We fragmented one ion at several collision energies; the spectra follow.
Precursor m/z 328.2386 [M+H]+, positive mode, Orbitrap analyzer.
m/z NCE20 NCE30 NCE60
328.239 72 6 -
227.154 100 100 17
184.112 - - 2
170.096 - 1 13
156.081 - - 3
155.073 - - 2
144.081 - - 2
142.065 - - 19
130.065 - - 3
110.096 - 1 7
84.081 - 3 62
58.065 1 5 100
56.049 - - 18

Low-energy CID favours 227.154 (C15H19N2+), whereas high-energy CID favours 58.065 (C3H8N+).
1. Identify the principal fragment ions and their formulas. 227.154 C15H19N2+, 170.096 C12H12N+, 142.065 C10H8N+, 84.081 C5H10N+, 58.065 C3H8N+, 56.049 C3H6N+
2. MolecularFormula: C20H29N3O
3. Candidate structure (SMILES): CCC(C)NC(=O)C(C)N1CCC(c2c[nH]c3ccccc23)CC1
